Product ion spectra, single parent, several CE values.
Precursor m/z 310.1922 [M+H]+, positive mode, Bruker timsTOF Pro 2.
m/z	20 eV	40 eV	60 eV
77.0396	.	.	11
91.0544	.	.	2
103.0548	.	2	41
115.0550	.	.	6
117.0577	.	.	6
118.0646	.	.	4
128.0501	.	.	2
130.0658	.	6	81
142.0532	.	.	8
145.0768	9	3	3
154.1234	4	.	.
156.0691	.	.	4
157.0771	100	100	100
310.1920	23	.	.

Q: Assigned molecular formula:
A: C19H23N3O
Q: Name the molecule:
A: N-{[4-(1H-imidazol-4-yl)phenyl]methyl}spiro[2.5]octane-6-carboxamide
Q: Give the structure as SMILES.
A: O=C(NCc1ccc(-c2c[nH]cn2)cc1)C1CCC2(CC1)CC2
